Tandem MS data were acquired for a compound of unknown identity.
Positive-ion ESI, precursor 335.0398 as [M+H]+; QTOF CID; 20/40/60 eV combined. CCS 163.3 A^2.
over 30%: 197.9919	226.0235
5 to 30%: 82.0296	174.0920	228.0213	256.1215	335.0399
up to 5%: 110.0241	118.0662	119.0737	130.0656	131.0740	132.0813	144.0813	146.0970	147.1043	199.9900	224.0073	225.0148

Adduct [M+H]+ -> M = 335.0398 - 1.0073 = 334.0325 Da
The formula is C15H15BrN2O2 (+2.5 ppm, RDBE 9).
Fragment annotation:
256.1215 C15H16N2O2+, loss of a bromine radical (Br)
226.0235 C10H13BrN+, loss of C5H3NO2
197.9919 C8H9BrN+, loss of C7H7NO2
174.0920 C11H12NO+, loss of C4H4BrNO
147.1043 C10H13N+, loss of C5H3BrNO2
146.0970 C10H12N+, loss of C5H4BrNO2
82.0296 C4H4NO+, loss of C11H12BrNO
The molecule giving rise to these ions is Cc1cc(Br)c2c(c1)CCCN2C(=O)Cc1ccon1 (C15H15BrN2O2).
